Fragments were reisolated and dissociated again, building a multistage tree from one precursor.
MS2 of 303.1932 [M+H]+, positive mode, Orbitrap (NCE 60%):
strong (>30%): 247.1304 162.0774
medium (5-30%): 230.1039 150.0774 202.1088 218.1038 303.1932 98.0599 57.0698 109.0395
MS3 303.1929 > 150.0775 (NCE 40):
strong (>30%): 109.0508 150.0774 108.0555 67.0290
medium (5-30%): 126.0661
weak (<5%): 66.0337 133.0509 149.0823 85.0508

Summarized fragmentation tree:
C15H23N6O+ -(C9H15NO)-> C6H8N5+
Give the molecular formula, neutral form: C15H22N6O
Enter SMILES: Cc1cc(N2CCC(C(=O)NC(C)(C)C)C2)n2ncnc2n1
